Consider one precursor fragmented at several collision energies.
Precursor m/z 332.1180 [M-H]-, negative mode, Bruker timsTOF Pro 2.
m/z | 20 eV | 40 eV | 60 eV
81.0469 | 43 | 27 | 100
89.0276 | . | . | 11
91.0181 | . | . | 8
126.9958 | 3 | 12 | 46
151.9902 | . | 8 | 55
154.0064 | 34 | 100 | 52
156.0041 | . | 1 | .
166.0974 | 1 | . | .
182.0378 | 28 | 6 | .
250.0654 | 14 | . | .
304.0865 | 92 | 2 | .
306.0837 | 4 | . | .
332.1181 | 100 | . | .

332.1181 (C17H19ClN3O2-) rules the low-energy spectrum, and 81.0469 (C4H5N2-) rules the high-energy one.
Can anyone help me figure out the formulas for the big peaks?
304.0865 C15H15ClN3O2-; 250.0654 C13H13ClNO2-; 182.0378 C9H9ClNO-; 154.0064 C7H5ClNO-; 151.9902 C7H3ClNO-; 126.9958 C6H4ClO-; 89.0276 C6H3N-; 81.0469 C4H5N2-
So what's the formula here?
C17H20ClN3O2
Any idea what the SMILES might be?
Cc1nccn1CCCC(=O)NC1CCOc2c(Cl)cccc21
